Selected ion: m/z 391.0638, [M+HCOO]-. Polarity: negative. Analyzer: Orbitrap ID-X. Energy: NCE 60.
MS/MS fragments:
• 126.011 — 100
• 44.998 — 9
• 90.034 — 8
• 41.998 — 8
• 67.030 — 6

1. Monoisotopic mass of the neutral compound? 346.0655
2. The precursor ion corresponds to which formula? C17H16ClN4O3S-
3. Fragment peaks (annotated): 90.034 C6H4N-, 67.030 C3H3N2-, 41.998 CNO-
4. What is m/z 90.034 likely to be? C6H4N-
5. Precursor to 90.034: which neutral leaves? C11H12ClN3O3S
6. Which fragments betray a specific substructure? 41.998 = cyanate
7. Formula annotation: C16H15ClN4OS
8. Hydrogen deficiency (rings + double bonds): 11
9. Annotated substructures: urea; benzene ring; thiophene; pyrazole; aryl chloride
10. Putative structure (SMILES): O=C(NCC(c1ccsc1)n1cccn1)Nc1ccccc1Cl
